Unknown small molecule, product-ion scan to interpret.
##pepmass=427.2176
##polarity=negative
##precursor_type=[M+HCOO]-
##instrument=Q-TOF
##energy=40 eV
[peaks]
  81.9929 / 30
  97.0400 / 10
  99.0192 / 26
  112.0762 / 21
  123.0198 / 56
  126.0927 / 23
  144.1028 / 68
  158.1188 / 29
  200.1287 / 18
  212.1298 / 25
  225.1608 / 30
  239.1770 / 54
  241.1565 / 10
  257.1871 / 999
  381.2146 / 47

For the [M+HCOO]- case the neutral comes to 427.2176 - 44.9982 = 382.2194 Da.
Within 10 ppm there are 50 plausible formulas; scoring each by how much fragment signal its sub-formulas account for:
C22H30N4S +0.7 ppm, 100%
C14H26N10O3 +1.2 ppm, 100%
C12H28F2N10S +1.8 ppm, 100%
C18H30N4O5 -5.8 ppm, 100%
C14H26F4N8 -5.9 ppm, 100%
Both C18H30N4O5 and C22H30N4S account for the product ions equally. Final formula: C18H30N4O5 (-5.8 ppm, RDBE 6).
Main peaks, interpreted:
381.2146 C18H29N4O5-, loss of formic acid from the adduct (CH2O2)
257.1871 C13H25N2O3-, loss of C6H6N2O4
239.1770 C13H23N2O2-, loss of C6H8N2O5
144.1028 C7H14NO2-, loss of C12H17N3O5
123.0198 C5H3N2O2-, loss of C14H28N2O5
So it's c1(C)nonc1CC(=O)N1CCC(O)(CNC(=O)C(CC(C)C)OC)CC1, which fits C18H30N4O5.
